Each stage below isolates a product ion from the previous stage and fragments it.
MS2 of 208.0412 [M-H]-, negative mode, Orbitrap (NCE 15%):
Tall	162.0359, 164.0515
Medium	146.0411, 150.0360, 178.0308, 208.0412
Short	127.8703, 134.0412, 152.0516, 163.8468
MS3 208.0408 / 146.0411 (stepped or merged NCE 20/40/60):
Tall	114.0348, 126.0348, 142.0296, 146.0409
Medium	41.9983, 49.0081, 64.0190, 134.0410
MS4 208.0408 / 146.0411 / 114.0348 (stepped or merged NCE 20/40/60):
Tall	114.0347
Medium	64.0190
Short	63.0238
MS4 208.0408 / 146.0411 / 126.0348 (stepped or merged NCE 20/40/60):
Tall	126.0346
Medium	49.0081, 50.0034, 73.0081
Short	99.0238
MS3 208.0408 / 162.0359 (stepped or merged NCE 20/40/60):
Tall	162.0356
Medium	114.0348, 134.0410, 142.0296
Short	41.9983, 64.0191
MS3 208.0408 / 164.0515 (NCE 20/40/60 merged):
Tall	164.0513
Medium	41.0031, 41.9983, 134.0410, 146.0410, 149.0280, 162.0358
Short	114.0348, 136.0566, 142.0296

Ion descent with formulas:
C10H7FNO3-, minus CH2O3 gives C9H5FN-, minus CHF gives C8H4N-
C10H7FNO3-, minus CH2O3 gives C9H5FN-, minus FH gives C9H4N-
C10H7FNO3-, minus CH2O2 gives C9H5FNO-
C10H7FNO3-, minus CO2 gives C9H7FNO-
Q: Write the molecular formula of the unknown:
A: C10H8FNO3
Q: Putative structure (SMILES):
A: O=C1CC(C(=O)O)c2ccc(F)cc2N1
